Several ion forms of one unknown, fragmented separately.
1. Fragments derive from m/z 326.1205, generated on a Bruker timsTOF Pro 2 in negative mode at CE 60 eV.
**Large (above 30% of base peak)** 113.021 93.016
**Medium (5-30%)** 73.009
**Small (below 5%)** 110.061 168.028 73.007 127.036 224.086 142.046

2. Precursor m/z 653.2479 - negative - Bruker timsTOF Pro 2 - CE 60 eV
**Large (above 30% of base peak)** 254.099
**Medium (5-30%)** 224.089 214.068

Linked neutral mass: 327.1278 from 326.1205 as [M-H]-, 327.1276 from 653.2479 as [2M-H]-
{"formula": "C16H19F2NO4", "fragments": "from the [2M-H]- precursor, 254.099 C13H14F2NO2-; 224.089 C12H12F2NO-; 214.068 C10H10F2NO2-", "smiles": "O=C(O)CCN(Cc1ccc(F)c(F)c1)C(=O)C1CCCOC1"}
